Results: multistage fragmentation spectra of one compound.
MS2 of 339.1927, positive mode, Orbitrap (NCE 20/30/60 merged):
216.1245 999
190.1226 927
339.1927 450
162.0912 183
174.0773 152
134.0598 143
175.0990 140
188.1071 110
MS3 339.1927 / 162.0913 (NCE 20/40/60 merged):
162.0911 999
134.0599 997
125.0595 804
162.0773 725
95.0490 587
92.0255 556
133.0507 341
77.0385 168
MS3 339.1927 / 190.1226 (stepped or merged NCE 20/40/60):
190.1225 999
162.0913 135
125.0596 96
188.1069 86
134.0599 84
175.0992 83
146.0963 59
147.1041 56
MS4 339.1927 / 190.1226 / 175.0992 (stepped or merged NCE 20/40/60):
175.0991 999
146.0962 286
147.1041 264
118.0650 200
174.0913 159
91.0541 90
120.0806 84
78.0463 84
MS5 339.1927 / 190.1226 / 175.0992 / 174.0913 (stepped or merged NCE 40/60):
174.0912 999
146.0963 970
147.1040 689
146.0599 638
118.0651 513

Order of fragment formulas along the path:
C18H23N6O+, minus C8H11N5 gives C10H12NO+
C18H23N6O+, minus C6H7N5 gives C12H16NO+, minus CH3 gives C11H13NO+, minus H gives C11H12NO+
Q: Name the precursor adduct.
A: [M+H]+
Q: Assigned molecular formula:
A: C18H22N6O
Q: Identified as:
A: 1-(3-methoxyphenyl)-N-{1-methyl-1H-pyrazolo[3,4-d]pyrimidin-4-yl}piperidin-3-amine
Q: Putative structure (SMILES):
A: COc1cccc(N2CCCC(Nc3ncnc4c3cnn4C)C2)c1
